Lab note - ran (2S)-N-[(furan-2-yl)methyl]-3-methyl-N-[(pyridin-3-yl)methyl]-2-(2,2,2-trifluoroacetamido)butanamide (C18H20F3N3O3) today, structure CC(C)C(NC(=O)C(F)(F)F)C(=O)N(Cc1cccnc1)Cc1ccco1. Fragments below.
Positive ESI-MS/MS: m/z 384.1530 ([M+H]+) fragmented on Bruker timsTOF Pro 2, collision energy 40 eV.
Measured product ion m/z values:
81.0336	100
92.0500	6
93.0573	3
94.0653	4
121.0765	7
168.0640	4
Collision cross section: 181.9
